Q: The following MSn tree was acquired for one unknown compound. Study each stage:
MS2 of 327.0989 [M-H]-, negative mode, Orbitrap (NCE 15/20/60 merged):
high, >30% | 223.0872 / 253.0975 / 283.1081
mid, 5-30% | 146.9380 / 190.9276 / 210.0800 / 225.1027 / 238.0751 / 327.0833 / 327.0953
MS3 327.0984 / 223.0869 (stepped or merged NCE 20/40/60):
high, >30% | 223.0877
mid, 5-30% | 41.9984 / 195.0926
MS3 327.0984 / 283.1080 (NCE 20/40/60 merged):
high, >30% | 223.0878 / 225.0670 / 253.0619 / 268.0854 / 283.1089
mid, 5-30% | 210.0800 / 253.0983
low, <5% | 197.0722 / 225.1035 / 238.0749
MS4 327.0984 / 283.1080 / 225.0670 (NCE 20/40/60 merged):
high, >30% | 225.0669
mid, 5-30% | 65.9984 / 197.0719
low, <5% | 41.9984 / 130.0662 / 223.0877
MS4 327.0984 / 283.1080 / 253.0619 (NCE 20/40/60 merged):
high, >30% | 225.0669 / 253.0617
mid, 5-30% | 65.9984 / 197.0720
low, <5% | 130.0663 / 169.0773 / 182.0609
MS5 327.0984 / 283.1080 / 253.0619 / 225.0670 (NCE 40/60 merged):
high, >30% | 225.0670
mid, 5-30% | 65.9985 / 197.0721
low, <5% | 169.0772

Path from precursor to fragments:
C17H15N2O5-, minus C3H4O4 gives C14H11N2O-
C17H15N2O5-, minus CO2 gives C16H15N2O3-, minus C3H6O gives C13H9N2O2-
C17H15N2O5-, minus CO2 gives C16H15N2O3-, minus C2H6 gives C14H9N2O3-, minus CO gives C13H9N2O2-
{"formula": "C17H16N2O5", "class": "Diazanaphthalenes / Naphthyridines", "smiles": "COc1cc2nc(O)c3c(C)nc(C)c(C(=O)O)c3c2cc1OC"}
